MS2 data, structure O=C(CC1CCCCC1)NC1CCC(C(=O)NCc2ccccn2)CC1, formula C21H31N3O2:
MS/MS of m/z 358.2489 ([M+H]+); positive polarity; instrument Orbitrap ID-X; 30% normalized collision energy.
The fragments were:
m=97.101 h=0.03 <C7H13+>; m=109.076 h=0.98 <C6H9N2+>; m=126.091 h=1.00 <C7H12NO+>; m=199.123 h=0.05 <C13H15N2+>; m=216.150 h=0.32 <C13H18N3+>; m=217.134 h=0.11 <C13H17N2O+>; m=250.180 h=0.10 <C15H24NO2+>; m=340.238 h=0.05 <C21H30N3O+>; m=358.249 h=0.10 <C21H32N3O2+>
